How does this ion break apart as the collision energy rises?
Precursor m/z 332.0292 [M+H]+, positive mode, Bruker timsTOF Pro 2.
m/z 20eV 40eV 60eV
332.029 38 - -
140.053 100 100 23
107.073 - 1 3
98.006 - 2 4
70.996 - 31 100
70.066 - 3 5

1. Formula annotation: C12H14ClN3O2S2
2. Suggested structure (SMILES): CC(C)c1nc(CNS(=O)(=O)c2cncc(Cl)c2)cs1
